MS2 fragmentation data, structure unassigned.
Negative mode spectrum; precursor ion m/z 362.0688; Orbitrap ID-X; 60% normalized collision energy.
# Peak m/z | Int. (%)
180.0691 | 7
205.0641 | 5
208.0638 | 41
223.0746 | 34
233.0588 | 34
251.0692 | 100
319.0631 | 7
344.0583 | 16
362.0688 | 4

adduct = [M-H]-
neutral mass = 363.0775
neutral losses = H2O (water) to 344.0583
formula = C20H14ClN3O2
class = Organoheterocyclic compounds > Benzimidazoles > Phenylbenzimidazoles
groups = amide; benzene ring; imidazole; aryl chloride
smiles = NC(=O)c1ccc2nc(-c3ccc(Oc4ccc(Cl)cc4)cc3)[nH]c2c1
